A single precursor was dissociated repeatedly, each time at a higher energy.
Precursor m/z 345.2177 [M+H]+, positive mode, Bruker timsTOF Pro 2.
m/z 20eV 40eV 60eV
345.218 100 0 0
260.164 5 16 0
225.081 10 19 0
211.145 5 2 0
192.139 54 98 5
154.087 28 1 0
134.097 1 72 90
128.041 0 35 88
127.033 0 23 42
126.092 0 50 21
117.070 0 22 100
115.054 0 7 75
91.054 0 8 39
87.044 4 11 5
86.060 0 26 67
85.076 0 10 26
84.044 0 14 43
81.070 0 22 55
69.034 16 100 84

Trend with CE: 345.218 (C20H29N2O3+) dominant early, 117.070 (C9H9+) dominant late.
{"fragments": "260.164 C16H22NO2+; 225.081 C14H11NO2+; 192.139 C12H18NO+; 154.087 C8H12NO2+; 134.097 C9H12N+; 126.092 C7H12NO+; 117.070 C9H9+; 115.054 C9H7+", "formula": "C20H28N2O3", "smiles": "O=C(CCCNC(=O)C1CC1)N1C(C)COC(c2ccccc2)C1C"}
